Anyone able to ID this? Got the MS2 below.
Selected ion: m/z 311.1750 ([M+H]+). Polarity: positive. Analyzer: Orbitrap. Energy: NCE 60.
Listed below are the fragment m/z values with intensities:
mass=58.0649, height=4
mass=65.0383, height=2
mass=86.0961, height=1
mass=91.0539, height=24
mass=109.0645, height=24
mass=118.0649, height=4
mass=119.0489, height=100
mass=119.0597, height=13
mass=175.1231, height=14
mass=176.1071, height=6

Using [M+H]+, the arithmetic 311.1750 - 1.0073 gives 310.1677 Da for M.
Formula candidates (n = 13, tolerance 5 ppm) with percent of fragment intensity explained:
C19H22N2O2 -1.3 ppm, 100%
C14H23ClN6 +1.5 ppm, 87%
C12H19FN8O +3.7 ppm, 100%
C13H28Cl2N4 -4.4 ppm, 58%
C16H23FN2O3 -5.0 ppm, 100%
Equal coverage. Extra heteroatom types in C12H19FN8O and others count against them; C19H22N2O2 stands (-1.3 ppm, RDBE 10).
Fragment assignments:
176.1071 C11H14NO+, loss of C8H9NO
175.1231 C11H15N2+, loss of C8H8O2
119.0489 C8H7O+, loss of C11H16N2O
118.0649 C8H8N+, loss of C11H15NO2
91.0539 C7H7+, loss of C12H16N2O2
58.0649 C3H8N+, loss of C16H15NO2
Compound: Cc1cccc(C(=O)NCC(C)NC(=O)c2cccc(C)c2)c1; Formula: C19H22N2O2
